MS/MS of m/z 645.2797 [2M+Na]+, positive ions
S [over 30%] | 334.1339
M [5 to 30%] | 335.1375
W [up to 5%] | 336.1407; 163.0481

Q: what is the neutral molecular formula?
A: C15H19F2N3O2
Q: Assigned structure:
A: CC(Cc1c(F)cccc1F)NC(=O)NC1CCN(C)C1=O
Q: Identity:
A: 1-[1-(2,6-difluorophenyl)propan-2-yl]-3-(1-methyl-2-oxopyrrolidin-3-yl)urea
Q: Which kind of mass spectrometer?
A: Bruker timsTOF Pro 2
Q: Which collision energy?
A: 40 eV
Q: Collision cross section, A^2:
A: 242.3
